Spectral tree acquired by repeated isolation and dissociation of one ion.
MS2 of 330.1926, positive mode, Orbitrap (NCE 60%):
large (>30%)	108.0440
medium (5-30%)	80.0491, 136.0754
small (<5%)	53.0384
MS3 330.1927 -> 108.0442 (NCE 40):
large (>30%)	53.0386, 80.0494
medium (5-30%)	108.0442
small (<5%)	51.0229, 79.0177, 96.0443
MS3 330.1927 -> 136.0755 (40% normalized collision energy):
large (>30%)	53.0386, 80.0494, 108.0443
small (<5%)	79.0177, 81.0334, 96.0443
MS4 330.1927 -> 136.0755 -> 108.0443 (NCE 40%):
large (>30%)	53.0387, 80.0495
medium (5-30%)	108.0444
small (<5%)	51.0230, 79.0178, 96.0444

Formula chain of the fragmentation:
C17H24N5O2+ -(C11H18N4O)-> C6H6NO+
C17H24N5O2+ -(C9H14N4O)-> C8H10NO+ -(C2H4)-> C6H6NO+
- Ion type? [M+H]+
- Anyone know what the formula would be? C17H23N5O2
- Top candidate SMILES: CCOc1ccc(CN2CCC(NC(=O)c3ccnn3C)C2)cn1
